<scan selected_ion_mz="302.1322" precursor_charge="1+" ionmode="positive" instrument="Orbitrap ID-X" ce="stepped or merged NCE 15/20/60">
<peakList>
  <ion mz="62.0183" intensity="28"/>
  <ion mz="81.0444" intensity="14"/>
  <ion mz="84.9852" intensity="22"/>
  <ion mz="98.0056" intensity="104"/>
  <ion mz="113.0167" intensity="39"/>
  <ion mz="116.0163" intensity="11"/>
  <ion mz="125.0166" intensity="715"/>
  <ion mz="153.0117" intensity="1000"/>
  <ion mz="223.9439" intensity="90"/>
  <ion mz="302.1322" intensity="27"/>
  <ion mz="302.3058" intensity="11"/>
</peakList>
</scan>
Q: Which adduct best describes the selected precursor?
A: [M+H]+
Q: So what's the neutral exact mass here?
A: 301.1249
Q: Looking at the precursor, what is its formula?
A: C16H20N3OS+
Q: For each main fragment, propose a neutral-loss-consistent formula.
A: 153.0117 C6H5N2OS+, 125.0166 C5H5N2S+, 113.0167 C4H5N2S+
Q: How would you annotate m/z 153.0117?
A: C6H5N2OS+
Q: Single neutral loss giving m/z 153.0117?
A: C10H15N
Q: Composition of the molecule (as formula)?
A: C16H19N3OS
Q: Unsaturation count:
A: 9
Q: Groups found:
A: amide, thioether, benzene ring, pyrimidine
Q: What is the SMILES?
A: CCC(C)c1ccc(NC(=O)CSc2ncccn2)cc1
